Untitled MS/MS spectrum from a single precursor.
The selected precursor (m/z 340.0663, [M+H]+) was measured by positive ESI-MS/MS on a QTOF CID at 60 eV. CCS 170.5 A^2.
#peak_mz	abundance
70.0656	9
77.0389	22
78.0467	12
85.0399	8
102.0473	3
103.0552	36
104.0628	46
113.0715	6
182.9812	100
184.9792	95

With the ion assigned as [M+H]+, the free molecule has mass 340.0663 - 1.0073 = 339.0590.
Elemental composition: C14H18BrN3O2, +2.3 ppm, RDBE 7.
Breaking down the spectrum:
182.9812 C8H8Br+, loss of C6H11N3O2
104.0628 C8H8+, loss of C6H11BrN3O2
103.0552 C8H7+, loss of C6H12BrN3O2
77.0389 C6H5+, loss of C8H14BrN3O2; phenyl
70.0656 C4H8N+, loss of C10H11BrN2O2; pyrrolinium (proline/pyrrolidine immonium)
Cleaved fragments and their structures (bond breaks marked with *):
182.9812 *Cc1ccc(C)c(Br)c1
104.0628 *Cc1ccc(C)c(*)c1
103.0552 *Cc1ccc(C)c(*)c1
70.0656 *C1CCN(*)C1
These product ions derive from Cc1ccc(CC(=O)NC2CCN(C(N)=O)C2)cc1Br, molecular formula C14H18BrN3O2.
